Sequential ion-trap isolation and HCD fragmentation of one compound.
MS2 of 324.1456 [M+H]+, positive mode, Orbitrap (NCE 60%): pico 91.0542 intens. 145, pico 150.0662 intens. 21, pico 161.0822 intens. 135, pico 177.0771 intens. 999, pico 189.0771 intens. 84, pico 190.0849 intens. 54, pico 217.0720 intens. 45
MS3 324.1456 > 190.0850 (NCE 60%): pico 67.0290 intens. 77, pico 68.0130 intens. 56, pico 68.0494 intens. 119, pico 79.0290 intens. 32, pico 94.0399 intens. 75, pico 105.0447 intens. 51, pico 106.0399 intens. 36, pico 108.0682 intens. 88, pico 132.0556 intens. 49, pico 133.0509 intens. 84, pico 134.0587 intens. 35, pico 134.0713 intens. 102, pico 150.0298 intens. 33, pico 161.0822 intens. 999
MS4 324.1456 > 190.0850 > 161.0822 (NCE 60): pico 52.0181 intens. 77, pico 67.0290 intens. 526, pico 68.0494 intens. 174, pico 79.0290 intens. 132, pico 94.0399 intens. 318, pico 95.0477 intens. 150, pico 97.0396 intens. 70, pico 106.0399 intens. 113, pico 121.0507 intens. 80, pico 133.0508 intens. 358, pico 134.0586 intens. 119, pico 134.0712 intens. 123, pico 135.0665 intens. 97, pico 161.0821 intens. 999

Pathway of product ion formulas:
C17H18N5O2+ -(C8H8NO)-> C9H10N4O+ -(CHO)-> C8H9N4+
formula	C17H17N5O2
smiles	O=C(Cn1cnc2nc3n(c2c1=O)CCC3)NCc1ccccc1
